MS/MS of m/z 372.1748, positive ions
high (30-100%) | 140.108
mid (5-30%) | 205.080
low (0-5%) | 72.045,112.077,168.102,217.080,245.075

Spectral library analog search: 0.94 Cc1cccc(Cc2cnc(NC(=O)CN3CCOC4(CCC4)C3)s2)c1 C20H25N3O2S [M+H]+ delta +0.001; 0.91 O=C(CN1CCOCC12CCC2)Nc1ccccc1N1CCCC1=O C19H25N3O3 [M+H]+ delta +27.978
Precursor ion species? [M+H]+
Molecular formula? C20H25N3O2S
Major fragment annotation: 205.080 C11H13N2S+; 140.108 C8H14NO+
Proposed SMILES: Cc1cccc(Cc2cnc(NC(=O)CN3CCOCC34CCC4)s2)c1
Which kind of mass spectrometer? Bruker timsTOF Pro 2
CE: 40 eV
CCS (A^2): 198.1
